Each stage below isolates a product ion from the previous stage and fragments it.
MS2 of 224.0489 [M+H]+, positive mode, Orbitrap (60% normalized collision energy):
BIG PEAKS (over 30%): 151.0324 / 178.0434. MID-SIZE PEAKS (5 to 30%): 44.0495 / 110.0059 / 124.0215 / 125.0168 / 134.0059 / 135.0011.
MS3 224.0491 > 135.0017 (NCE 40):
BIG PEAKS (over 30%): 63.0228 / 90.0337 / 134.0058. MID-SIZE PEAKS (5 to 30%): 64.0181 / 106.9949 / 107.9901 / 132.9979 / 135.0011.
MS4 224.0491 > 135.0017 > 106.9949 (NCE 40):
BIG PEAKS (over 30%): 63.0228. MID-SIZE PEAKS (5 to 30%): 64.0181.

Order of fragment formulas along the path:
C9H10N3O2S+ -(C3H7NO2)-> C6H3N2S+ -(N2)-> C6H3S+
formula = C9H9N3O2S
smiles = CC(Nc1ncnc2sccc12)C(=O)O
